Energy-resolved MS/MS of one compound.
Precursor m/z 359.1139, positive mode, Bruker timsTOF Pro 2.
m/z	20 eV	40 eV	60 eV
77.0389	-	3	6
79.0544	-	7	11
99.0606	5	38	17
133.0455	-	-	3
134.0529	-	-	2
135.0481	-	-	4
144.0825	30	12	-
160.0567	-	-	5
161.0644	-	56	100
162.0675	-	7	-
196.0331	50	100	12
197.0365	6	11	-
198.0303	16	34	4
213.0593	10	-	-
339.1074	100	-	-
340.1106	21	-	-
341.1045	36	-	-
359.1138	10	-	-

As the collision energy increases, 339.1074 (C17H18ClF2N2O+) gives way to 161.0644 (C7H9F2NO+) as the dominant ion.
1. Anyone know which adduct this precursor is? [M+H]+
2. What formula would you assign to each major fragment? 339.1074 C17H18ClF2N2O+, 213.0593 C10H11ClFN2+, 161.0644 C7H9F2NO+, 144.0825 C7H11FNO+, 99.0606 C6H8F+, 79.0544 C6H7+
3. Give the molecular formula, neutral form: C17H18ClF3N2O
4. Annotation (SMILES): FC1(F)CCCC(C(=O)NCCc2c[nH]c3cc(F)c(Cl)cc23)C1
